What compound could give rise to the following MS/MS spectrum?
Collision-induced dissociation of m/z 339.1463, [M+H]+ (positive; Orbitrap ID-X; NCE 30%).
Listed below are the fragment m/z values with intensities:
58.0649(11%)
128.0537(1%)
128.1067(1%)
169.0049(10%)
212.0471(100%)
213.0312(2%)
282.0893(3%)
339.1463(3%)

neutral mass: 338.1397
precursor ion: C17H24ClN2O3+
fragments: 282.0893 C14H17ClNO3+, 212.0471 C10H11ClNO2+, 169.0049 C8H6ClO2+, 58.0649 C3H8N+
formula: C17H23ClN2O3
rdbe: 7
groups: amide; methoxy; tertiary amine; benzene ring; piperidine; aryl chloride
smiles: CCN1CCC2(CC1)OCCN2C(=O)c1ccc(OC)c(Cl)c1
